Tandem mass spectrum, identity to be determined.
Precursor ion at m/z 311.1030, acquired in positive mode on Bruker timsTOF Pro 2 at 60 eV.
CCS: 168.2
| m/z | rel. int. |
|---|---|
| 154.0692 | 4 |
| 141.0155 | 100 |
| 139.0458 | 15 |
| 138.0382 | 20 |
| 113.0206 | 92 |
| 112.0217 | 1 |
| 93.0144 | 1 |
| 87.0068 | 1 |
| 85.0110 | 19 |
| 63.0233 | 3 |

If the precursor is [M+H]+, then M = 311.1030 - 1.0073 = 310.0957 Da.
59 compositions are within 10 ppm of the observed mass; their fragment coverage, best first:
C10H14N8O2S -1.0 ppm, 100%
C15H16F2N2OS +1.9 ppm, 100%
C9H18N4O6S +3.3 ppm, 100%
C12H14F4N2O3 +5.4 ppm, 100%
Although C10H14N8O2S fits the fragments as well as C15H16F2N2OS does, the formula is C15H16F2N2OS (+1.9 ppm, RDBE 8).
Key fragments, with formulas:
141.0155 C7H3F2O+, loss of C8H14N2S
113.0206 C6H3F2+, loss of C9H14N2OS
Substructure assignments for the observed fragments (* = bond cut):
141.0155 *C(=O)c1ccc(F)cc1F
113.0206 *c1ccc(F)cc1F
Candidate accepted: CC(C)c1nc(CCNC(=O)c2ccc(F)cc2F)cs1, C15H16F2N2OS.
